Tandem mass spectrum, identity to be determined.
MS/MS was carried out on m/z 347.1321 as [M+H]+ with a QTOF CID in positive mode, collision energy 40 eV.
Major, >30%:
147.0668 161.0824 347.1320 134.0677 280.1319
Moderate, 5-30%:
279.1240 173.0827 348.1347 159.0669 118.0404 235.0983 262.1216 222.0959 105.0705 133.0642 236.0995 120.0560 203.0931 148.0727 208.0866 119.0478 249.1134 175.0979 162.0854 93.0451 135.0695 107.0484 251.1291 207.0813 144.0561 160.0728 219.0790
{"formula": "C17H16F2N4O2", "groups": "aniline nitrogen; benzene ring; morpholine; pyrimidine", "smiles": "FC(F)Oc1ccc(C2CN(c3ncnc4[nH]ccc34)CCO2)cc1", "name": "2-[4-(difluoromethoxy)phenyl]-4-{7H-pyrrolo[2,3-d]pyrimidin-4-yl}morpholine"}
